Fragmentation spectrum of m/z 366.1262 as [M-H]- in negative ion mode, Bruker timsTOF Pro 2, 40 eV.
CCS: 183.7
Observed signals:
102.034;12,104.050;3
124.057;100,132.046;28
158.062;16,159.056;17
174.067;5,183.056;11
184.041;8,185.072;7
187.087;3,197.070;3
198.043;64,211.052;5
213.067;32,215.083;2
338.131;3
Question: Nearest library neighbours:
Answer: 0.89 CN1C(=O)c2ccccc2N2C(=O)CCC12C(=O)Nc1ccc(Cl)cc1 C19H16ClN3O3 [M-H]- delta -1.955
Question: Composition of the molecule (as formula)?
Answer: C20H18FN3O3
Question: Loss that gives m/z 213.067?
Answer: C8H8FNO
Question: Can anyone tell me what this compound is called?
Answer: N-(2-fluoro-5-methylphenyl)-4-methyl-1,5-dioxo-1H,2H,3H,3aH,4H,5H-pyrrolo[1,2-a]quinazoline-3a-carboxamide
Question: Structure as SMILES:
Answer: CN1C(=O)c2ccccc2N2C(=O)CCC12C(=O)Nc1cc(C)ccc1F
